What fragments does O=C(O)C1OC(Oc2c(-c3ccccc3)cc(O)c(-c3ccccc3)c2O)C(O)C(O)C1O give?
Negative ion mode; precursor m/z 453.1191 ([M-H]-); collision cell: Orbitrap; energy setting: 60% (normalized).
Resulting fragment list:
(277.0857, 999)
(159.0453, 243)
(131.0504, 244)
(117.0348, 253)
(101.0398, 285)
(85.0296, 225)
(71.0138, 321)
(59.0138, 351)
